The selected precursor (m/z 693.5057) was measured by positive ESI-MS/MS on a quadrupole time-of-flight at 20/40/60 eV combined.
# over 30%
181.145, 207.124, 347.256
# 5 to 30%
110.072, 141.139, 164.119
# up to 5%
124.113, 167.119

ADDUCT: [2M+H]+
NEUTRAL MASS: 346.2481
FORMULA: C18H30N6O
SMILES: CC(C)C(NC(=O)NC1CCN(C2CC2)CC1)c1nnc2n1CCC2
